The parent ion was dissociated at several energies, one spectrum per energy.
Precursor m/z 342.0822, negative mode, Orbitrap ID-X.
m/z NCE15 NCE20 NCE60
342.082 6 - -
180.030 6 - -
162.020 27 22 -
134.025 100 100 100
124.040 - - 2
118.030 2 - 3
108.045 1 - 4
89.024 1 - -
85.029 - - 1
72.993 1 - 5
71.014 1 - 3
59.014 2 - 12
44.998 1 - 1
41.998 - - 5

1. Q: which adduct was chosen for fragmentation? [M-H]-
2. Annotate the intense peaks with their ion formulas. 162.020 C8H4NO3-; 134.025 C7H4NO2-; 59.014 C2H3O2-
3. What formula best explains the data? C14H17NO9
4. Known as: DIBOA beta-D-glucoside
5. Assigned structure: O=C1C(OC2OC(CO)C(O)C(O)C2O)Oc2ccccc2N1O
